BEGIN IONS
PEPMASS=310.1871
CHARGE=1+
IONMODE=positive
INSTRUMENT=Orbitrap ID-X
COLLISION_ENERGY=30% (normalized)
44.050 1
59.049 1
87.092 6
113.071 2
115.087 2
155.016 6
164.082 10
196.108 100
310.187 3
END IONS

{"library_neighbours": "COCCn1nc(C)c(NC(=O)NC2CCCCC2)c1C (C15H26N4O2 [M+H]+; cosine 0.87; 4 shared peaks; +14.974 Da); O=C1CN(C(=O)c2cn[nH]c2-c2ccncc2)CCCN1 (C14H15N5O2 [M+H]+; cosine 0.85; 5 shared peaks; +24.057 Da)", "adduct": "[M+H]+", "neutral_mass": "309.1801", "formula": "C14H23N5O3", "fragments": "196.108 C9H14N3O2+; 164.082 C8H10N3O+; 87.092 C4H11N2+", "groups": "lactam; methoxy; urea; piperazine; pyrazole", "smiles": "O=C1NCCN(C(=O)Nc2c(C)nn(CCOC)c2C)C1C"}
